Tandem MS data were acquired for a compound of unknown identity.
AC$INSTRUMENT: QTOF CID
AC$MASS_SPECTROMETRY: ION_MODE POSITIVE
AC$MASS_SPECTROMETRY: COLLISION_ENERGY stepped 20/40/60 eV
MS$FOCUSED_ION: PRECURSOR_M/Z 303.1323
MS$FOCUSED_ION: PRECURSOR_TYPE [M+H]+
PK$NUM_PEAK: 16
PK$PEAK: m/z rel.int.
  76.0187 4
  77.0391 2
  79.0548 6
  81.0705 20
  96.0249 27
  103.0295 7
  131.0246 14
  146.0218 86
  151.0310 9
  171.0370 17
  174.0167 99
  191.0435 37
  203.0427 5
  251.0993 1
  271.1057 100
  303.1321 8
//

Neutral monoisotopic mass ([M+H]+): 303.1323 - 1.0073 = 302.1250 Da
10 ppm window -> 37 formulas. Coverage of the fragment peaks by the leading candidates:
C9H15FN8O3 -0.3 ppm, 98%
C10H19N6O3P -2.0 ppm, 91%
C14H17F3N2O2 +2.7 ppm, 100%
C12H14N8O2 +3.5 ppm, 94%
Consensus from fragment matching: C14H17F3N2O2 (+2.7 ppm error, RDBE 6).
So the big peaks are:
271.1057 C13H14F3N2O+, loss of methanol (CH4O)
191.0435 C7H6F3N2O+, loss of C7H12O
174.0167 C7H3F3NO+, loss of C7H15NO
146.0218 C6H3F3N+, loss of C8H15NO2
81.0705 C6H9+, loss of C8H9F3N2O2
Assign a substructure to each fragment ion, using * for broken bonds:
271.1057 *C1CCCC(NC(=O)c2cccnc2C(F)(F)F)C1
191.0435 *NC(=O)c1cccnc1C(F)(F)F
174.0167 *C(=O)c1cccnc1C(F)(F)F
146.0218 *c1cccnc1C(F)(F)F
Verdict: N-(3-methoxycyclohexyl)-2-(trifluoromethyl)pyridine-3-carboxamide, formula C14H17F3N2O2, SMILES COC1CCCC(NC(=O)c2cccnc2C(F)(F)F)C1.
